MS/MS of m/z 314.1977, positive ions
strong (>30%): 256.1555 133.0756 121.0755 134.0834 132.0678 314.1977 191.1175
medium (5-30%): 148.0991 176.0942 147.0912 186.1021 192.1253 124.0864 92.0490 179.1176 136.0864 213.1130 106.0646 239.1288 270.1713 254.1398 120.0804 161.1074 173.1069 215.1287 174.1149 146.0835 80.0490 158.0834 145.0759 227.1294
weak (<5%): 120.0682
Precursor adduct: [M+H]+. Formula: C17H23N5O. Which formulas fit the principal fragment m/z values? 256.1555 C14H18N5+; 191.1175 C11H15N2O+; 148.0991 C9H12N2+; 147.0912 C9H11N2+; 134.0834 C8H10N2+; 133.0756 C8H9N2+; 132.0678 C8H8N2+; 121.0755 C7H9N2+. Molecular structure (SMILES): C(Nc1ncc(C)c(C)n1)c1ccnc(N2CCOC(C)C2)c1. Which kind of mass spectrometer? Orbitrap ID-X. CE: NCE 45%.
